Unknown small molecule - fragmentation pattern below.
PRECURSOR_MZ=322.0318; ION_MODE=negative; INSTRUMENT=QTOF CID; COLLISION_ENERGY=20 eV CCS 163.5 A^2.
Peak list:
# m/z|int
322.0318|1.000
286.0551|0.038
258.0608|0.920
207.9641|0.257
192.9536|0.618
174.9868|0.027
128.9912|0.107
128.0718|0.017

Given [M-H]-, one obtains M = 322.0318 + 1.0073 = 323.0391 Da.
Taking C12H15ClFNO4S from the 88 candidates at 10 ppm (-1.1 ppm error, RDBE 5).
Assign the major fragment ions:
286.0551 C12H13FNO4S-, loss of hydrogen chloride (ClH)
258.0608 C11H13FNO3S-, loss of CHClO
207.9641 C6H4ClFNO2S-, loss of C6H10O2
192.9536 C6H3ClFO2S-, loss of C6H11NO2
128.9912 C6H3ClF-, loss of C6H11NO4S
Annotated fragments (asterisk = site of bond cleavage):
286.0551 *c1cc(F)ccc1S(=O)(=O)NC(C(=O)O)C(C)(C)C
207.9641 *NS(=O)(=O)c1ccc(F)cc1Cl
192.9536 *S(=O)(=O)c1ccc(F)cc1Cl
128.9912 *c1ccc(F)cc1Cl
In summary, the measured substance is CC(C)(C)C(NS(=O)(=O)c1ccc(F)cc1Cl)C(=O)O, of composition C12H15ClFNO4S.
